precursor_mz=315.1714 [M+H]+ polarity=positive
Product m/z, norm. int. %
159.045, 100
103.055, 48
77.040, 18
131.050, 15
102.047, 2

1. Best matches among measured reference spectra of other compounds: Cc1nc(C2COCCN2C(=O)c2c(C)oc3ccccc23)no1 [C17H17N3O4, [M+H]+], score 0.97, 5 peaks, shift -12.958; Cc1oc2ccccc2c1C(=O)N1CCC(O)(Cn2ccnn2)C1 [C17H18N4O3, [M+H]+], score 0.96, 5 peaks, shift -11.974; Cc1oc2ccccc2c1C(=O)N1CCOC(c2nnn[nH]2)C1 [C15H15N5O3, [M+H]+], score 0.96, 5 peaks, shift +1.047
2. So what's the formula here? C18H22N2O3
3. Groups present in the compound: amide, tertiary amine, benzene ring, morpholine, pyrrolidine, furan
4. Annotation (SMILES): Cc1oc2ccccc2c1C(=O)N1CCC(N2CCOCC2)C1
5. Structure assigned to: 4-[1-(2-methyl-1-benzofuran-3-carbonyl)pyrrolidin-3-yl]morpholine
6. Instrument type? Bruker timsTOF Pro 2
7. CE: 60 eV
